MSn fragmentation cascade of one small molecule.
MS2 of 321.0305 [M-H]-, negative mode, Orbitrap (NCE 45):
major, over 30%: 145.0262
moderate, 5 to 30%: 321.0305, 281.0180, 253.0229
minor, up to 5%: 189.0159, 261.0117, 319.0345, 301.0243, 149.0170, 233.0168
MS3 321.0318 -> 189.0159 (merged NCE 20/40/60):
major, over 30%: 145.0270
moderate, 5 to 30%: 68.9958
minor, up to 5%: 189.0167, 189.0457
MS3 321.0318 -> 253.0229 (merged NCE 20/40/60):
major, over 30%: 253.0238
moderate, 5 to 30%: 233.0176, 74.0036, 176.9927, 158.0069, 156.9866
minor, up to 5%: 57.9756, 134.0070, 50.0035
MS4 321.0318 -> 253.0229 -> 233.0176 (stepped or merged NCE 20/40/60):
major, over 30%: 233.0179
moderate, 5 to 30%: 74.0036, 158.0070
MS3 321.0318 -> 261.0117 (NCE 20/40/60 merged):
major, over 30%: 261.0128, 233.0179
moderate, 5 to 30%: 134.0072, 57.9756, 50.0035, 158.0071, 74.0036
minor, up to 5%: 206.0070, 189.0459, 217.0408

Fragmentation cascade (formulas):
C15H8F3N2OS- -(F3H3)-> C15H5N2OS-
formula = C15H9F3N2OS
smiles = O=C(Nc1nc2ccccc2s1)c1ccccc1C(F)(F)F
